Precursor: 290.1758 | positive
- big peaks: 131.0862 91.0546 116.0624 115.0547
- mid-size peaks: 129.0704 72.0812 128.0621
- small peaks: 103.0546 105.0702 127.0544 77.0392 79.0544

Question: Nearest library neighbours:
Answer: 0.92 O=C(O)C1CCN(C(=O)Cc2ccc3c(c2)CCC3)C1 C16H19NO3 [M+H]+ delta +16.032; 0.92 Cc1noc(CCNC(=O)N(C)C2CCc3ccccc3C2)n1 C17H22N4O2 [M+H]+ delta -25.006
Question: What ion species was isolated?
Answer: [M+H]+
Question: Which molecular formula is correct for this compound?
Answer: C17H23NO3
Question: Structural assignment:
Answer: c1(CC(=O)NC(C(=O)OC)C(C)C)ccc2c(c1)CCC2
Question: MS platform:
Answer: Bruker timsTOF Pro 2
Question: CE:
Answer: 60 eV
Question: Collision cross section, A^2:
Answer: 168.3
